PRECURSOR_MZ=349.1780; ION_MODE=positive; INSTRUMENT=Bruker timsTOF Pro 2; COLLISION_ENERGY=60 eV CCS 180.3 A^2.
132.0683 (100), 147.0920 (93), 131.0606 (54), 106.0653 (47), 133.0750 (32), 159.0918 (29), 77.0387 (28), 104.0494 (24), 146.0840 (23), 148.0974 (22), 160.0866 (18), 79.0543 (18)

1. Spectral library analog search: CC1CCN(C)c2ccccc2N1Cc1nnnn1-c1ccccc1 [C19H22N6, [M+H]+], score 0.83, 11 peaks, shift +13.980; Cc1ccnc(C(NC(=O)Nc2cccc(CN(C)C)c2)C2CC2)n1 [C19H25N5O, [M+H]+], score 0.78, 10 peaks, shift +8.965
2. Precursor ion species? [M+H]+
3. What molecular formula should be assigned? C19H20N6O
4. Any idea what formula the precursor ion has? C19H21N6O+
5. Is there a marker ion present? 77.0387 = phenyl
6. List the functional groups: amide, aniline nitrogen, benzene ring
7. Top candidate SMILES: CC(C(=O)N1CCN(C)c2ccccc21)n1nnc(-c2ccccc2)n1
8. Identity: 1-(4-methyl-1,2,3,4-tetrahydroquinoxalin-1-yl)-2-(5-phenyl-2H-1,2,3,4-tetrazol-2-yl)propan-1-one
